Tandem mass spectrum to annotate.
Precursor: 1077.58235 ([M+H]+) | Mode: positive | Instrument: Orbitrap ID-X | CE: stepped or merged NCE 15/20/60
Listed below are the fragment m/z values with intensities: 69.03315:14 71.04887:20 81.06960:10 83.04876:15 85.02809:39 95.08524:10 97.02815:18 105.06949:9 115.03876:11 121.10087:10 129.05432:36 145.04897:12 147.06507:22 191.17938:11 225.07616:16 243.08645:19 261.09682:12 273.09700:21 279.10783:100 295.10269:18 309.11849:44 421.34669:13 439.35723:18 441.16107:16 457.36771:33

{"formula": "C53H88O22", "groups": "alcohol, glycoside", "smiles": "C123CCC(C)(CO)CC1C1(CCC4C5(C)CCC(OC6OCC(OC7OC(CO)C(O)C(O)C7OC7OC(C)C(O)C(O)C7O)C(O)C6OC6OC(CO)C(O)C(O)C6O)C(C)(C)C5CCC4(C)C1(C)CC2O)OC3", "name": "ardisicrenoside A", "main_genus": "Ardisia"}
